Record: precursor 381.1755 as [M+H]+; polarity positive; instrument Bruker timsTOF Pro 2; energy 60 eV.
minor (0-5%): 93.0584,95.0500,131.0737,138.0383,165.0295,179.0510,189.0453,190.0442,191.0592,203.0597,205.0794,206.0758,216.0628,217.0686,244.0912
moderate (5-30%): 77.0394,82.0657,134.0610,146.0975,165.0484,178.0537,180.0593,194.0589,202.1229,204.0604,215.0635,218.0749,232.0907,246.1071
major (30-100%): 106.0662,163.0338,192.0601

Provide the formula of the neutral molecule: C21H24N4OS
Assigned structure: Cc1sc2ncnc(N3CCC(C(=O)N(C)c4ccccc4)CC3)c2c1C
